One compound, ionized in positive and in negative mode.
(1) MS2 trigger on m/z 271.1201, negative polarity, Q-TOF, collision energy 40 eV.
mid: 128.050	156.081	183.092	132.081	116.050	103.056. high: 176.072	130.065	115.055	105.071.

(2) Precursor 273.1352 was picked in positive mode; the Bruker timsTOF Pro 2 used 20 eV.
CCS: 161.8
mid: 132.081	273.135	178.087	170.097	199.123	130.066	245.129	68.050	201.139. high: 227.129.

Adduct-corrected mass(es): 272.1274 from 271.1201 as [M-H]-, 272.1279 from 273.1352 as [M+H]+.
Formula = C14H16N4O2
Fragments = from the [M-H]- precursor, 176.072 C10H10NO2-; 130.065 C9H8N-; 128.050 C9H6N-; 115.055 C9H7-; 105.071 C8H9-
Smiles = Cn1cc(CN2Cc3ccccc3CC2C(=O)O)nn1
